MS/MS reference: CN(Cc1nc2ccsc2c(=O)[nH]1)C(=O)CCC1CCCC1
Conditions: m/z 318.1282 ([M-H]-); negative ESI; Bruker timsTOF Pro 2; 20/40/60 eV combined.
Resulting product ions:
318.1289 50; 194.0397 100; 164.0045 9; 150.9969 7; 107.9911 4; 81.9760 3
Collision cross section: 176.3
